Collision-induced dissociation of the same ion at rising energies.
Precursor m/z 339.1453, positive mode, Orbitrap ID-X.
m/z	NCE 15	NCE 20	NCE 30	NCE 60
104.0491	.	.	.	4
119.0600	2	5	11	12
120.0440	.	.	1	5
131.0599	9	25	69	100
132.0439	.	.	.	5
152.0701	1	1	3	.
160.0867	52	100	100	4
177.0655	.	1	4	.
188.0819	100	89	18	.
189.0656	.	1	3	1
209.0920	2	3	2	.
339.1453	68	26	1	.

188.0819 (C10H10N3O+) rules the low-energy spectrum, and 131.0599 (C8H7N2+) rules the high-energy one.
Anyone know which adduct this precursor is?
[M+H]+
What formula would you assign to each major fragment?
188.0819 C10H10N3O+, 160.0867 C9H10N3+, 131.0599 C8H7N2+, 119.0600 C7H7N2+
What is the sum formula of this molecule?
C18H18N4O3
Inferred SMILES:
COC(=O)c1ccccc1NC(=O)CNCn1cnc2ccccc21
